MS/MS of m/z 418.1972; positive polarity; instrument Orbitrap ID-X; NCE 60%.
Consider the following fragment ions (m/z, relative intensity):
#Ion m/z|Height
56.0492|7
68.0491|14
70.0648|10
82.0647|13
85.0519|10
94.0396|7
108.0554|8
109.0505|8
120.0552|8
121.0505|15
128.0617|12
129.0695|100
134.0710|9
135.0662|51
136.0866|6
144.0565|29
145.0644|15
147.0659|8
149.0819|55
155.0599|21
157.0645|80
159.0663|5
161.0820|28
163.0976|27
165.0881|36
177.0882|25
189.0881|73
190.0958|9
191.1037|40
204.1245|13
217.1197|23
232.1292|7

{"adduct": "[M+H]+", "formula": "C22H23N7O2", "smiles": "n1cnc2c(nnn2CC)c1N1CCN(C(=O)COc2ccc3ccccc3c2)CC1"}
